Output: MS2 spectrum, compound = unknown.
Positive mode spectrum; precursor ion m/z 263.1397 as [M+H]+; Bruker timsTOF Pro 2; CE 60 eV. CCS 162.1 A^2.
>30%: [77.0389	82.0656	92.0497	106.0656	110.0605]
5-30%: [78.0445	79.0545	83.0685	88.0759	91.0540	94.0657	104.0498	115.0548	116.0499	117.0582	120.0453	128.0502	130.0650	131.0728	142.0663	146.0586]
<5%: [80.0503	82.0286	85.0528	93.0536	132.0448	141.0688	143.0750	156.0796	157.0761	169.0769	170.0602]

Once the [M+H]+ adduct is accounted for, M = 263.1397 - 1.0073 = 262.1324 Da.
Accurate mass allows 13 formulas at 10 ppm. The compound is C14H18N2O3 (+2.6 ppm, 7 rings plus double bonds).
Annotated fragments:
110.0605 C6H8NO+, loss of C8H11NO2
106.0656 C7H8N+, loss of C7H11NO3
92.0497 C6H6N+, loss of C8H13NO3
82.0656 C5H8N+, loss of C9H11NO3
77.0389 C6H5+, loss of C8H14N2O3; phenyl
These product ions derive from COCCN1CC(C(=O)Nc2ccccc2)CC1=O, molecular formula C14H18N2O3.
